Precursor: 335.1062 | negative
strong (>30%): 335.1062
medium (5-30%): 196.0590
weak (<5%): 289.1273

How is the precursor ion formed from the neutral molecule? [M-H]-. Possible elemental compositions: C17H13FN6O (0.0 ppm), C13H18F2N2O6 (+0.5 ppm), C11H20F4N2O3S (+1.2 ppm), C10H19F3N2O7 (-2.9 ppm), C24H16O2 (-4.6 ppm); 43 CHNOPSFCl formulas within 5 ppm. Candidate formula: C17H13FN6O. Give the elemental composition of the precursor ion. C17H12FN6O-. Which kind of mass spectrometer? Orbitrap ID-X. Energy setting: NCE 20%.
